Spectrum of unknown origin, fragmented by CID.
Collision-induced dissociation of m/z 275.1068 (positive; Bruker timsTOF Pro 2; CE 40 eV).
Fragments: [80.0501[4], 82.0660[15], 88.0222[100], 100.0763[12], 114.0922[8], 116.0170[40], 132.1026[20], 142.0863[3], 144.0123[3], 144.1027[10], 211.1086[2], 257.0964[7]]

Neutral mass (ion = [M+H]+): 275.1068 - 1.0073 = 274.0995 Da.
Filtering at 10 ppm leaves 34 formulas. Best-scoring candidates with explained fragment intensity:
C8H19FN2O5S -1.3 ppm, 67%
C11H18N2O4S +2.9 ppm, 99%
C6H19ClN6O2S +6.0 ppm, 67%
C9H15FN6OS -6.1 ppm, 80%
Under C11H18N2O4S, m/z 144.1027 reads as C7H14NO2+; under C9H15FN6OS it has no valid formula.
Fragment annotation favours C11H18N2O4S, with a +2.9 ppm error and RDBE of 4.
Which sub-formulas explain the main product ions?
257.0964 C11H17N2O3S+, loss of water (H2O)
144.1027 C7H14NO2+, loss of C4H5NO2S
132.1026 C6H14NO2+, loss of C5H5NO2S
116.0170 C4H6NOS+, loss of C7H13NO3
114.0922 C6H12NO+, loss of C5H7NO3S
100.0763 C5H10NO+, loss of C6H9NO3S
88.0222 C3H6NS+, loss of C8H13NO4
82.0660 C5H8N+, loss of C6H11NO4S
80.0501 C5H6N+, loss of C6H13NO4S
Formula C11H18N2O4S - structure COC1CC(CO)N(C(=O)CN2CSCC2=O)C1.
